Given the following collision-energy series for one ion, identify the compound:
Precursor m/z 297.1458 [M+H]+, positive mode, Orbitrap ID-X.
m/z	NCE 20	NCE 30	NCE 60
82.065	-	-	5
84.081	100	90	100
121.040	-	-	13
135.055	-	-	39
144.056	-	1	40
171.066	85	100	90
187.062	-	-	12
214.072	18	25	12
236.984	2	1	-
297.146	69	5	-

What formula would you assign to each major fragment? 214.072 C10H8N5O+; 187.062 C9H7N4O+; 171.066 C9H7N4+; 144.056 C8H6N3+; 135.055 C7H7N2O+; 121.040 C6H5N2O+; 84.081 C5H10N+. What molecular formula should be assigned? C15H16N6O. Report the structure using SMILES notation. CN1CCCC1c1nc(-c2ccnc(-n3ccnc3)c2)no1.
